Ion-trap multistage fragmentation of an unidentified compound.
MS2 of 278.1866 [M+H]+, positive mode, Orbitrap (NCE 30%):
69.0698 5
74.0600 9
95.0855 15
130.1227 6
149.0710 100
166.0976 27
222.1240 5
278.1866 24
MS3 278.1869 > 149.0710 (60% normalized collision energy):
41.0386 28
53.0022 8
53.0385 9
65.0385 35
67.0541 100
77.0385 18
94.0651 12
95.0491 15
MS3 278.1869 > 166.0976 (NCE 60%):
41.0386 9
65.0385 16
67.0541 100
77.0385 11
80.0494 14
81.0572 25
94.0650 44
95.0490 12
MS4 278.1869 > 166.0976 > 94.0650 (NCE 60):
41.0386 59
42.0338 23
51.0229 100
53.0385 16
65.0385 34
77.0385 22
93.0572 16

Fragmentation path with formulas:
C15H24N3O2+ -(C7H15NO)-> C8H9N2O+
C15H24N3O2+ -(C7H12O)-> C8H12N3O+ -(C2H4N2O)-> C6H8N+
{"formula": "C15H23N3O2", "smiles": "CC(C)c1ncncc1C(=O)NC1CCOC(C)(C)C1"}
